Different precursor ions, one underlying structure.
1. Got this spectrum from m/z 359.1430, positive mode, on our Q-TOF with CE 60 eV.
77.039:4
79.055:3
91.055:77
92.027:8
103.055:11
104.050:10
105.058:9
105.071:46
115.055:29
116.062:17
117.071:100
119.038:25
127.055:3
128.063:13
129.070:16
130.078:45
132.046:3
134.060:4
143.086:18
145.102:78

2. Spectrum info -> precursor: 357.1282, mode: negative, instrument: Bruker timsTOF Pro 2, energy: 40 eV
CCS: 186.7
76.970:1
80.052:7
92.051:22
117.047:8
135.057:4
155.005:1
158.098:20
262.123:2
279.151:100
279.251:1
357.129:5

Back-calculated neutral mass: 358.1357 from 359.1430 as [M+H]+; 358.1355 from 357.1282 as [M-H]-.
Which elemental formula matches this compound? C19H22N2O3S. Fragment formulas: from the [M-H]- precursor, 279.151 C18H19N2O-, 158.098 C11H12N-, 135.057 C7H7N2O-, 117.047 C7H5N2-, 92.051 C6H6N-. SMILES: CC1(C)CC(NC(=O)c2ccccc2NS(C)(=O)=O)c2ccccc21.
